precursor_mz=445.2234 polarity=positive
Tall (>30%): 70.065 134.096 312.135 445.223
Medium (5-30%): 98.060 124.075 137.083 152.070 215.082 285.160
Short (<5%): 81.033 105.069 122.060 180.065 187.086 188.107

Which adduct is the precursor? [M+H]+. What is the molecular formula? C26H28N4O3. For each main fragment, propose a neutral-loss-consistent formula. 312.135 C17H18N3O3+; 134.096 C9H12N+; 70.065 C4H8N+. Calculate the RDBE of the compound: 15. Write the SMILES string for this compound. Cc1ccc(-c2noc(C3CCCN3C(=O)C3CC(=O)N(c4ccc(C)c(C)c4)C3)n2)cc1. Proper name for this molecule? 1-(3,4-DIMETHYLPHENYL)-4-{2-[3-(4-METHYLPHENYL)-1,2,4-OXADIAZOL-5-YL]PYRROLIDINE-1-CARBONYL}PYRROLIDIN-2-ONE. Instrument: Orbitrap ID-X. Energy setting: merged NCE 20/30/60.
